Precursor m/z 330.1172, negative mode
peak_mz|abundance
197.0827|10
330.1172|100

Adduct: [M-H]-
Candidate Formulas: C16H15F2N5O (0.0 ppm), C11H27ClN3O2PS (-1.6 ppm), C12H27Cl2N3OS (-2.2 ppm), C13H16F3N5O2 (-3.4 ppm), C9H22ClN5O6 (-4.2 ppm); 28 CHNOPSFCl formulas within 5 ppm
Formula: C16H15F2N5O
Fragments: 197.0827 C11H9N4-
Groups: amide, benzene ring, pyrazole
Smiles: C(=O)(Nc1[nH]nc2c1c(-c1ccccc1)nn2C)C1CC1C(F)F
Instrument: Orbitrap ID-X
Collision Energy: NCE 20
